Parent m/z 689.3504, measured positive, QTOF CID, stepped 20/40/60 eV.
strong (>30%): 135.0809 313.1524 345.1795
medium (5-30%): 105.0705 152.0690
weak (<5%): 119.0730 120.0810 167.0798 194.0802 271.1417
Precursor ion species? [2M+H]+. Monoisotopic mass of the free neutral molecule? 344.1712. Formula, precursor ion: C34H47F6N4O4+. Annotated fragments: 313.1524 C16H20F3N2O+; 152.0690 C6H9F3N+; 135.0809 C9H11O+. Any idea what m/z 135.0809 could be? C9H11O+. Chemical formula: C17H23F3N2O2. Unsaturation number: 6. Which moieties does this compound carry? amide, methoxy, secondary amine, benzene ring, piperidine, trifluoromethyl. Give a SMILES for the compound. C(C)(=O)N1CC(NCc2ccc(COC)cc2)CCC1C(F)(F)F. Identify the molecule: 1-[5-({[4-(methoxymethyl)phenyl]methyl}amino)-2-(trifluoromethyl)piperidin-1-yl]ethan-1-one.
